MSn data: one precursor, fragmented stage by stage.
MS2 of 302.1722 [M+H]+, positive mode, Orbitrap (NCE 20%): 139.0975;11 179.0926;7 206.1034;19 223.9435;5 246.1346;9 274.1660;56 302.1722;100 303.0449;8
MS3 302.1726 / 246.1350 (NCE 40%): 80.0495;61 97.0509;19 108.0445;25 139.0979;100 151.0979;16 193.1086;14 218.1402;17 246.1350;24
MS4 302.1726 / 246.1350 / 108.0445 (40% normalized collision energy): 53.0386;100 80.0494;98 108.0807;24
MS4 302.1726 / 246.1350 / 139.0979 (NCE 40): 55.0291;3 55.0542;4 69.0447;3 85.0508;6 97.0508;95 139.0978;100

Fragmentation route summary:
C14H20N7O+, minus C2H4N2 gives C12H16N5O+, minus C6H5NO gives C6H11N4+
1. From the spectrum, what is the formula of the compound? C14H19N7O
2. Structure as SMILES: CC1CN(C(=O)c2cn(CC3CCC3)nn2)c2ncnn2C1
